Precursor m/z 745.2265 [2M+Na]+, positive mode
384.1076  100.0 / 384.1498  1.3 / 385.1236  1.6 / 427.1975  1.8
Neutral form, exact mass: 361.1175. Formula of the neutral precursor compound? C19H15N5O3. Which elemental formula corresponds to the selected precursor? C38H30N10NaO6+. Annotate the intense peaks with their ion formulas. 384.1076 C19H15N5NaO3+. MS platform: Bruker timsTOF Pro 2. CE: 20 eV. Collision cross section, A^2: 260.4.
